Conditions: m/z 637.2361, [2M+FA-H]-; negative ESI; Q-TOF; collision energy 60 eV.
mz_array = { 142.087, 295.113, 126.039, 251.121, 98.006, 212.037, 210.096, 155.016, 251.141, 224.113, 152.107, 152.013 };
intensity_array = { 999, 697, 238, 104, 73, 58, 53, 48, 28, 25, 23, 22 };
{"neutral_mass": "296.1195", "formula": "C14H20N2O3S", "precursor_ion": "C29H41N4O8S2-", "rdbe": "6", "smiles": "c1nc(C)c(CCC(=O)N2CCC(CC(=O)O)CC2)s1", "name": "2-{1-[3-(4-methyl-1,3-thiazol-5-yl)propanoyl]piperidin-4-yl}acetic acid"}
